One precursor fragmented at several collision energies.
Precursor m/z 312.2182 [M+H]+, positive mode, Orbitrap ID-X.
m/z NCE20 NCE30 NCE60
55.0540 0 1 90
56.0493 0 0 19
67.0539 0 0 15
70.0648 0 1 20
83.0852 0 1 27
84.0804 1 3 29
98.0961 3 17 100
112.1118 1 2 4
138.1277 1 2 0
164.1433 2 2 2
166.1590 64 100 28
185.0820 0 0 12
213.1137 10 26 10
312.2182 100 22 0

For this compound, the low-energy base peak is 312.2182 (C18H26N5+) and the high-energy base peak is 98.0961 (C6H12N+).
Which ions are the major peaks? 213.1137 C12H13N4+; 185.0820 C10H9N4+; 166.1590 C11H20N+; 98.0961 C6H12N+; 84.0804 C5H10N+; 83.0852 C6H11+; 70.0648 C4H8N+; 67.0539 C5H7+. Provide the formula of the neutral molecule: C18H25N5. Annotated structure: c1cc2c(NC3CCN(CC4CCCC4)CC3)ncnc2cn1.
